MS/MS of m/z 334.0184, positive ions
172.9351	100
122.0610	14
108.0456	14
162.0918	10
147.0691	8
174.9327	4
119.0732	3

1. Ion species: [M+H]+
2. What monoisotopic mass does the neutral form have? 333.0113
3. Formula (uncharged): C14H12BrN3O2
4. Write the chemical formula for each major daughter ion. 172.9351 C4H2BrN2O+; 162.0918 C10H12NO+; 147.0691 C9H9NO+; 122.0610 C7H8NO+
5. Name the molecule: 4-bromo-N-methyl-N-[4-(prop-2-yn-1-yloxy)phenyl]-1H-pyrazole-5-carboxamide
6. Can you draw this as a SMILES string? c1(N(C)C(=O)c2[nH]ncc2Br)ccc(OCC#C)cc1
7. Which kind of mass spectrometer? Bruker timsTOF Pro 2
8. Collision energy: 40 eV
9. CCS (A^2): 164.7
